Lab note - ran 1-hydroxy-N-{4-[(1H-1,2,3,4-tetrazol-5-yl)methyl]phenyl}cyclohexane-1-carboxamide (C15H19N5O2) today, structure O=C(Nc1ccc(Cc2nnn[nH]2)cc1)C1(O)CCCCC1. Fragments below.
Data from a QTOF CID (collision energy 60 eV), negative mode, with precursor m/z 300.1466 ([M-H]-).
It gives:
82.0276|3  92.0509|34  93.0341|3  116.0508|33
117.0479|2  118.0667|100  119.0605|28  131.0600|3
144.0571|4  145.0411|3  146.0722|7
CCS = 189.2
